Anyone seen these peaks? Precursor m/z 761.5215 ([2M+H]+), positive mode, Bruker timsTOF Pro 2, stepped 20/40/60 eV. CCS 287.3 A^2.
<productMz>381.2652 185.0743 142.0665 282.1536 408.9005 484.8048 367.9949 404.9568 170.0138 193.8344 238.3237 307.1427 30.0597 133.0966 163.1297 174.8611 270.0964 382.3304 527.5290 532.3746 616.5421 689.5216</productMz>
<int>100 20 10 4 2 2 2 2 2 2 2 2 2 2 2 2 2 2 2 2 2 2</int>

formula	C23H32N4O
smiles	CC1CCN(C2CCC(NC(=O)NCc3cccc4cccnc34)CC2)CC1
